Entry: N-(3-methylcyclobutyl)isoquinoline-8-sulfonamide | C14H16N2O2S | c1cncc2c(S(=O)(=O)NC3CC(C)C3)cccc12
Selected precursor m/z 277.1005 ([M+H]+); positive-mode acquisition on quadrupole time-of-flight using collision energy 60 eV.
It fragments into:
# SHORT [up to 5%]
103.0418	146.0601
# MEDIUM [5 to 30%]
102.0468	117.0578	128.0498 [C9H6N+]
# TALL [over 30%]
129.0578 [C9H7N+]
